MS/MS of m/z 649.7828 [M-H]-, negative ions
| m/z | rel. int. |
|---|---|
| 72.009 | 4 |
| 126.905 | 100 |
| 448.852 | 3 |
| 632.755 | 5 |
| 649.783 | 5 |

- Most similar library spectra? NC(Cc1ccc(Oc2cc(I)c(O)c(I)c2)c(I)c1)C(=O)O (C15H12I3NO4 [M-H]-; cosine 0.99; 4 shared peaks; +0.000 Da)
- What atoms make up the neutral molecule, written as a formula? C15H12I3NO4
- Which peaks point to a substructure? 126.905 = iodide
- Chemical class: Amino acids, peptides, and analogues
- Biosynthetic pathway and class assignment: Amino acids and Peptides; Small peptides; Aminoacids
- Suggested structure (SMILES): NC(Cc1cc(I)c(Oc2ccc(O)c(I)c2)c(I)c1)C(=O)O
- What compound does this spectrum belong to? liothyronine
- MS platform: Orbitrap ID-X
- Collision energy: NCE 15/20/30/60 merged
